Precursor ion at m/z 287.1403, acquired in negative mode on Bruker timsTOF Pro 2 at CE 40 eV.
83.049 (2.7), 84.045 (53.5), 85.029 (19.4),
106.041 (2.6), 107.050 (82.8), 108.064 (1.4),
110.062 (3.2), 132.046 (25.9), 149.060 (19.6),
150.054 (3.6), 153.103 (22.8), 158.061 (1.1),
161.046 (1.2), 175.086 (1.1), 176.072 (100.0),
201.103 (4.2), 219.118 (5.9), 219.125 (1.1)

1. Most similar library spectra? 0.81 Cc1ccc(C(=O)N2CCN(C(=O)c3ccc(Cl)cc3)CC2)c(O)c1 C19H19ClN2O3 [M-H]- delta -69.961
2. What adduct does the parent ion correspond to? [M-H]-
3. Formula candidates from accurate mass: C16H20N2O3 (+0.6 ppm), C13H24ClF3O (+2.8 ppm), C13H21FN2O4 (-3.3 ppm); 21 CHNOPSFCl formulas within 10 ppm
4. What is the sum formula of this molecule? C16H20N2O3
5. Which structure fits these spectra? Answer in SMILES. Cc1ccc(O)c(C(=O)N2CCN(C(=O)C3CC3)CC2)c1
6. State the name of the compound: 2-(4-cyclopropanecarbonylpiperazine-1-carbonyl)-4-methylphenol
